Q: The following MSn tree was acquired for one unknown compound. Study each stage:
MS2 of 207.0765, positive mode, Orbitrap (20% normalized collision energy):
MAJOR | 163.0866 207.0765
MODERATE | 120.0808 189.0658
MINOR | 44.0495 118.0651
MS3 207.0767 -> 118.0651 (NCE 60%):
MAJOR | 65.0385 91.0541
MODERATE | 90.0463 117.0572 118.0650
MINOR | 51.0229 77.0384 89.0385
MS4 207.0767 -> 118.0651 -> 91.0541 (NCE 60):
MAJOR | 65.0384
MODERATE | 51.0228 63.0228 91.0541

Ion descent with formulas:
C10H11N2O3+ -(C2H3NO3)-> C8H8N+ -(CHN)-> C7H7+
{"adduct": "[M+H]+", "formula": "C10H10N2O3", "smiles": "O=C(O)c1ccc(N2CCNC2=O)cc1"}
